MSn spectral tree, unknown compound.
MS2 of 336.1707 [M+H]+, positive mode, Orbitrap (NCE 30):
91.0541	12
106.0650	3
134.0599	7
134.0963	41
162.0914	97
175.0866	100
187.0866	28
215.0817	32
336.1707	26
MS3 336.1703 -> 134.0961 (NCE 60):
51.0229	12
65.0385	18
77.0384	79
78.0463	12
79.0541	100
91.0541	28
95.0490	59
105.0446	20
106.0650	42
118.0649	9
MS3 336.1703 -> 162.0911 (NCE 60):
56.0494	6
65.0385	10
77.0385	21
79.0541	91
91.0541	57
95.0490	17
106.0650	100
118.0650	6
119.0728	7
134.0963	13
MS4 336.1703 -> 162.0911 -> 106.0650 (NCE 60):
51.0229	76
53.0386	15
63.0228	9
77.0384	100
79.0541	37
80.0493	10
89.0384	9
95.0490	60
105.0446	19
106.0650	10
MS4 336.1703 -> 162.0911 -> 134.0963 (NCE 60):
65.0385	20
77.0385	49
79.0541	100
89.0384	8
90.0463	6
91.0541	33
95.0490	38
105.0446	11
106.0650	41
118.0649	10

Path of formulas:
C20H22N3O2+ -(C11H10N2O2)-> C9H12N+
C20H22N3O2+ -(C10H10N2O)-> C10H12NO+ -(C3H4O)-> C7H8N+
C20H22N3O2+ -(C10H10N2O)-> C10H12NO+ -(CO)-> C9H12N+
formula	C20H21N3O2
smiles	CCc1nc(OCC(=O)N(CC)c2ccccc2)c2ccccc2n1
